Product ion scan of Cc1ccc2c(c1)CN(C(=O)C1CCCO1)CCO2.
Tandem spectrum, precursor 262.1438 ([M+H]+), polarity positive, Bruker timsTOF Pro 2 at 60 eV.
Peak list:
Strong, >30%: 71.050 72.045 77.040 91.055 119.086
Medium, 5-30%: 93.071 105.070 121.066
